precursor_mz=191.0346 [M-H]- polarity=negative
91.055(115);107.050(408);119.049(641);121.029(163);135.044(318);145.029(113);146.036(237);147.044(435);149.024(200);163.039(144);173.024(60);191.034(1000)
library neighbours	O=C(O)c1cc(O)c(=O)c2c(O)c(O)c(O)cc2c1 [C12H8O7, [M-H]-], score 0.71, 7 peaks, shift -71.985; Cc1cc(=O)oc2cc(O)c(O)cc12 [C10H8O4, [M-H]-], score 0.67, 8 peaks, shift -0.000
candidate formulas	C8H10F2OS (-0.9 ppm), C10H8O4 (-2.0 ppm), C5H9ClN4O2 (+2.5 ppm), C5H8F4O3 (+4.8 ppm)
formula	C10H8O4
fragments	149.024 C8H5O3-, 147.044 C9H7O2-, 146.036 C9H6O2-, 135.044 C8H7O2-, 119.049 C8H7O-
class	Phenylpropanoids and polyketides / Coumarins and derivatives
smiles	Cc1cc(=O)oc2c(O)c(O)ccc12
name	4-Methyldaphnetin
instrument	Orbitrap ID-X
collision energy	NCE 45
